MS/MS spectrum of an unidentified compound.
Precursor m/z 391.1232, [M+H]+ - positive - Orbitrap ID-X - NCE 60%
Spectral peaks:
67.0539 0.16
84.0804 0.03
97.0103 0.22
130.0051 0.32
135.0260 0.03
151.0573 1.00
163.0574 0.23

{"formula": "C20H23ClN2O2S", "smiles": "O=C(N1CCC(Oc2ccncc2Cl)CC1)C1(c2cccs2)CCCC1"}
